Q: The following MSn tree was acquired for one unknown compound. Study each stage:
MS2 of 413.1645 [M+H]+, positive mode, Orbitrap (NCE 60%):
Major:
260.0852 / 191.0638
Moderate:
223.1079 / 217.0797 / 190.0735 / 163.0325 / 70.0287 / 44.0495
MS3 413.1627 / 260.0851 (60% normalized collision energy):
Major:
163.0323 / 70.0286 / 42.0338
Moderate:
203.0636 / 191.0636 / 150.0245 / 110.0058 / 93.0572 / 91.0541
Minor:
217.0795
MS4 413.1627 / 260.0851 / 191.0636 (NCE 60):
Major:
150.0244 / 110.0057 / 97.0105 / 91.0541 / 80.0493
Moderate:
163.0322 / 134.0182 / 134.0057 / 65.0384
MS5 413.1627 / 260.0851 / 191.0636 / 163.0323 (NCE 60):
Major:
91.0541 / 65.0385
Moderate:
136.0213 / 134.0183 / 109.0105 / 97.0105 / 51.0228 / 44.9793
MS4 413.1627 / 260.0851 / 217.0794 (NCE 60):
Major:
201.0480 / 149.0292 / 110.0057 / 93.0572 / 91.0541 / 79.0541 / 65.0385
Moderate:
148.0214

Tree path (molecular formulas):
C21H25N4O3S+, minus C8H11NO2 gives C13H14N3OS+, minus C3H3NO gives C10H11N2S+, minus C2H4 gives C8H7N2S+
C21H25N4O3S+, minus C8H11NO2 gives C13H14N3OS+, minus CHNO gives C12H13N2S+
1. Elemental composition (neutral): C21H24N4O3S
2. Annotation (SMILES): COc1cccc(NC(=O)NCCn2nc(-c3ccsc3)cc2C2CC2)c1OC
